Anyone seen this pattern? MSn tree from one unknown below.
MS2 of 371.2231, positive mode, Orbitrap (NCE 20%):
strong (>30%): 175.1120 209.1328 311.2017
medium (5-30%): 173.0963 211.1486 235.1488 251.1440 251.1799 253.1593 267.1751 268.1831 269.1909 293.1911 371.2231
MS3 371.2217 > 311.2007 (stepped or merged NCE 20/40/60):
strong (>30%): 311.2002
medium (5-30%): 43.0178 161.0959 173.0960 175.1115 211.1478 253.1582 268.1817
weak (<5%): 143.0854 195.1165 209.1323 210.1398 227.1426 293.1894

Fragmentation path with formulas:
C23H31O4+ -(C2H4O2)-> C21H27O2+
Adduct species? [M+H]+. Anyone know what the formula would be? C23H30O4. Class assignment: Lipids and lipid-like molecules > Steroids and steroid derivatives > Pregnane steroids. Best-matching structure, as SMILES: CC(=O)OC1(C(C)=O)CCC2C3C=C(C)C4=CC(=O)CCC4C3CCC21C. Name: Nomegestrol acetate.
